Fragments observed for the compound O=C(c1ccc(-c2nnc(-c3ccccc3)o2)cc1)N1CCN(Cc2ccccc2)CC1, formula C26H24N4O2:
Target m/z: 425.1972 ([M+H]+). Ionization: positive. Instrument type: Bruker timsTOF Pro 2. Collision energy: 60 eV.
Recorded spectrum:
Big peaks: 91.0548 | Mid-size peaks: 165.0707	90.0344	105.0341	249.0660	118.0292	164.0622	146.0246 | Small peaks: 221.0713	77.0386
